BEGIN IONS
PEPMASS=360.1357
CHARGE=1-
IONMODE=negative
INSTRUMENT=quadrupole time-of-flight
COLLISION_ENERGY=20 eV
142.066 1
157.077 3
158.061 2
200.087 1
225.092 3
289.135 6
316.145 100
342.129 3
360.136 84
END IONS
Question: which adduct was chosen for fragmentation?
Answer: [M-H]-
Question: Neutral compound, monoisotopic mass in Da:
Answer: 361.1426
Question: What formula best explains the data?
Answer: C21H19N3O3
Question: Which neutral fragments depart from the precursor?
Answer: CO2 (carbon dioxide) to 316.145
Question: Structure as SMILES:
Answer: O=C(O)C1Cc2ccccc2CN1C(=O)c1cnn(Cc2ccccc2)c1
